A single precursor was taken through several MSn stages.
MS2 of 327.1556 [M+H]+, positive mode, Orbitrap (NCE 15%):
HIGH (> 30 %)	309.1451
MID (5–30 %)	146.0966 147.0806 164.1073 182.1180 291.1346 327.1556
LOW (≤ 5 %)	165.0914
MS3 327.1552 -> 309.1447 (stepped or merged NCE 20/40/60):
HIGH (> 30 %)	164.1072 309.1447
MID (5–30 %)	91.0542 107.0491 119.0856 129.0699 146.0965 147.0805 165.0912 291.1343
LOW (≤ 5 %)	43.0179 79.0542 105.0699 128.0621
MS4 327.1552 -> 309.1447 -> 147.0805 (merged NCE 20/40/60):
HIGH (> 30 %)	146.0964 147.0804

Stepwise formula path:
C15H23N2O6+ -(H2O)-> C15H21N2O5+ -(C5H10N2O4)-> C10H11O+
Formula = C15H22N2O6
Smiles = C(O)(C(C)NC(=O)C(N)CC(O)C(=O)O)C12CC1CC=CC2=O
